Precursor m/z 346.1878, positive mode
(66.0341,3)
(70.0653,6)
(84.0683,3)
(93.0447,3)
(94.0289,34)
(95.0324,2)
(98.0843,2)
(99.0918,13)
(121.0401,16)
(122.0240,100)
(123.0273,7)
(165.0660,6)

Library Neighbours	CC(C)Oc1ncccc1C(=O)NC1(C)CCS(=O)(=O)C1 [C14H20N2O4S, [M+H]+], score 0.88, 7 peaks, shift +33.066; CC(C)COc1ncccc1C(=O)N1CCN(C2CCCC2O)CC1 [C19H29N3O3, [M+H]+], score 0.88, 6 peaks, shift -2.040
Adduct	[M+H]+
Formula	C17H23N5O3
Smiles	CC(C)(C)c1nc(CN2CCN(C(=O)c3cccnc3O)CC2)no1
Instrument	Bruker timsTOF Pro 2
Collision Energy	60 eV
Ccs	184.8
